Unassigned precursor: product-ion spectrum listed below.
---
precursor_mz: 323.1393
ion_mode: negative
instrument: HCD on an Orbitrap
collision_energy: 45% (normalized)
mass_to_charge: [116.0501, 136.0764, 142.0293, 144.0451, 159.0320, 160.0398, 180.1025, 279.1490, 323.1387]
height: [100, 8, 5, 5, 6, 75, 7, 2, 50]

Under [M-H]-, neutral M equals 323.1393 + 1.0073 = 324.1466 Da.
Accurate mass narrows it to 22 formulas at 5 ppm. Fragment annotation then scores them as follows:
C13H21N6O2P +0.7 ppm, 99%
C12H17FN8O2 +2.2 ppm, 99%
C19H20N2O3 -2.5 ppm, 100%
Top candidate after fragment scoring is C19H20N2O3 at -2.5 ppm with RDBE 11.
Annotated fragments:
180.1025 C10H14NO2-, loss of C9H5NO
160.0398 C9H6NO2-, loss of C10H13NO
159.0320 C9H5NO2-, loss of C10H14NO
144.0451 C9H6NO-, loss of C10H13NO2
142.0293 C9H4NO-, loss of C10H15NO2
136.0764 C8H10NO-, loss of C11H9NO2
116.0501 C8H6N-, loss of C11H13NO3
Substructure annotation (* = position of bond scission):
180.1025 *OC1CC2CC3CC(C1)N2CC3=O
160.0398 *OC(=O)c1c[nH]c2ccccc12
159.0320 *OC(=O)c1c[nH]c2ccccc12
144.0451 *C(=O)c1c[nH]c2ccccc12
Based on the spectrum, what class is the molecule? Indolecarboxylic acids and derivatives
Conclusion: dolasetron, C19H20N2O3, O=C(OC1CC2CC3CC(C1)N2CC3=O)c1c[nH]c2ccccc12.
